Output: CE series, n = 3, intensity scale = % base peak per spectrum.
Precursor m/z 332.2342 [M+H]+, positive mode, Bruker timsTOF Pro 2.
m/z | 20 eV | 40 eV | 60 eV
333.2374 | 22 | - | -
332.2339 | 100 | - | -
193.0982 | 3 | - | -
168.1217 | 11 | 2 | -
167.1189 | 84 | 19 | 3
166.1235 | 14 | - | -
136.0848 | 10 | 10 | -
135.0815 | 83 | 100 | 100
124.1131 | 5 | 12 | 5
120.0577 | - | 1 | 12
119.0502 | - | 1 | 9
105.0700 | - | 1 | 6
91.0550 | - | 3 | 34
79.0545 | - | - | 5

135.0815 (C9H11O+) becomes the base peak at high energy, while 332.2339 (C19H30N3O2+) holds that role at low energy.
{"fragments": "167.1189 C9H15N2O+; 166.1235 C10H16NO+; 135.0815 C9H11O+; 124.1131 C8H14N+; 91.0550 C7H7+", "formula": "C19H29N3O2", "smiles": "O(C)c1ccc(CN(C)C(=O)NC2CCN(C3CC3)CC2)cc1C"}
